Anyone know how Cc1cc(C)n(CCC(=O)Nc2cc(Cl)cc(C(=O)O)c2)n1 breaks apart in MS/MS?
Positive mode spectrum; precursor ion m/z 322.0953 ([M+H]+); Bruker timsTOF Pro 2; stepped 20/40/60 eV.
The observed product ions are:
(97.076,100)
(151.087,61)
(208.016,41)
(226.027,29)
(322.096,24)
(180.021,9)
(99.000,7)
(93.058,5)
(109.076,5)
(172.016,4)
(128.027,3)
(117.058,3)
